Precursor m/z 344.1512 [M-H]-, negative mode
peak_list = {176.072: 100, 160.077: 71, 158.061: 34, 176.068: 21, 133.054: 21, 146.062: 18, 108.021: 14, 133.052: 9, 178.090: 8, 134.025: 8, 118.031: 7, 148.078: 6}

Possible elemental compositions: C10H25FN5O5P (+2.2 ppm), C19H23NO5 (+2.5 ppm), C12H20FN7O4 (+6.9 ppm); 47 CHNOPSFCl formulas within 10 ppm. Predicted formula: C19H23NO5. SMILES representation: O=C(O)C12CCC(C(=O)NCc3ccc4c(c3)OCCCO4)(CC1)C2. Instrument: Bruker timsTOF Pro 2. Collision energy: 60 eV. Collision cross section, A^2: 184.5.
